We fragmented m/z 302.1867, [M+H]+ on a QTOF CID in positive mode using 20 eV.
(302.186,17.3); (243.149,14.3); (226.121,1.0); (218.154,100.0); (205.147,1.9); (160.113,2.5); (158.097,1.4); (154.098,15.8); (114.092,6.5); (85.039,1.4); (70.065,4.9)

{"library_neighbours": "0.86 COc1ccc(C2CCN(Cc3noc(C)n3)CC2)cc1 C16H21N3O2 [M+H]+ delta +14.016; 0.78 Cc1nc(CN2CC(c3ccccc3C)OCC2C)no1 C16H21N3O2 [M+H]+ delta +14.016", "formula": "C17H23N3O2", "precursor_ion": "C17H24N3O2+", "fragments": "218.154 C14H20NO+, 154.098 C7H12N3O+, 114.092 C6H12NO+", "smiles": "Cc1ccc(C)c(C2CN(Cc3nnc(C)o3)C(C)CO2)c1"}
